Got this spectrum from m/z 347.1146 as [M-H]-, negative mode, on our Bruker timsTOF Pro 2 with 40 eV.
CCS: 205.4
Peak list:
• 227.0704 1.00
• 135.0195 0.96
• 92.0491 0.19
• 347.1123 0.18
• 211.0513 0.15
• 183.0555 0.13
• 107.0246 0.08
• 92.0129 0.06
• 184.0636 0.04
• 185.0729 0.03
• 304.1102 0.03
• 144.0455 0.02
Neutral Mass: 348.1222
Precursor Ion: C19H15N4O3-
Fragments: 211.0513 C12H7N2O2-; 184.0636 C11H8N2O-; 183.0555 C11H7N2O-; 135.0195 C6H3N2O2-; 107.0246 C5H3N2O-; 92.0491 C6H6N-; 92.0129 C5H2NO-
Formula: C19H16N4O3
Rdbe: 14
Groups: amide, benzene ring, pyridine
Smiles: Cc1ccc(C(=O)Nc2ccc(Oc3cccc(C(N)=O)c3)nc2)cn1
